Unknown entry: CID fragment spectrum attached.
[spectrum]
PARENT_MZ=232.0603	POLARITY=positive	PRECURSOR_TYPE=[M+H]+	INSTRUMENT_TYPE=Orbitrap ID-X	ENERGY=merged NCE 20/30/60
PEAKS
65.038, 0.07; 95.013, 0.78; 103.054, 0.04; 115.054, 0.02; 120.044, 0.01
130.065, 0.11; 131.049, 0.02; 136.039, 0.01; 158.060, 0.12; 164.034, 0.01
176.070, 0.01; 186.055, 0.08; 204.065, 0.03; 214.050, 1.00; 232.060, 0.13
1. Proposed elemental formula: C12H9NO4
2. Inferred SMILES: O=C(O)c1cccc(NC(=O)c2ccco2)c1
3. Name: 3-(furan-2-amido)benzoic acid
